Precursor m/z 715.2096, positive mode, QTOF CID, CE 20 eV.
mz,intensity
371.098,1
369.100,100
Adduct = [2M+Na]+
Formula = C16H18N4O3S
